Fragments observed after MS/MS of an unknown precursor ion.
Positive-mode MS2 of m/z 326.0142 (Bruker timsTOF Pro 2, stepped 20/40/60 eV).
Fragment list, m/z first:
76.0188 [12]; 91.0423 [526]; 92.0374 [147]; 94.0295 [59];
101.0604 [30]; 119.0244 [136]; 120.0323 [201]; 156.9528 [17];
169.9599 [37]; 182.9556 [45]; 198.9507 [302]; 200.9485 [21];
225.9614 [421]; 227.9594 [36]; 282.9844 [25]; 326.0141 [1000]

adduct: [M+H]+
formula: C12H12BrN3O3
smiles: COC1(c2nnc(-c3ccncc3Br)o2)CCOC1
